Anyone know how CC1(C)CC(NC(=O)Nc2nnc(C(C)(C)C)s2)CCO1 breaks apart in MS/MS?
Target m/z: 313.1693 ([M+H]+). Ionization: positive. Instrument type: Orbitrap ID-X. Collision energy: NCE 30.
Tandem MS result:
69.0698 -- 2 (C5H9+), 74.0599 -- 10 (C3H8NO+), 95.0854 -- 9 (C7H11+), 130.1225 -- 6 (C7H16NO+), 158.0744 -- 100 (C6H12N3S+), 184.0538 -- 17 (C7H10N3OS+), 201.0803 -- 14 (C7H13N4OS+), 257.1066 -- 2 (C10H17N4O2S+)
